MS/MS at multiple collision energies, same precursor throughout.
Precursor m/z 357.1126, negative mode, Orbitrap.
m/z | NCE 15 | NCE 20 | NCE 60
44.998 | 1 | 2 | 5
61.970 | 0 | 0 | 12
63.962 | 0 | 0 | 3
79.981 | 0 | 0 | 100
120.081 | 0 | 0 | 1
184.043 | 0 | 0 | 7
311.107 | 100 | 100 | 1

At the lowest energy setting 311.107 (C14H19N2O4S-) is the base peak; at the highest, 79.981 (H2NO2S-) is.
adduct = [M+HCOO]-
fragments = 311.107 C14H19N2O4S-; 79.981 H2NO2S-; 61.970 NOS-
formula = C14H20N2O4S
smiles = Cc1cc(S(N)(=O)=O)cc(C(=O)NCC2CCCO2)c1C
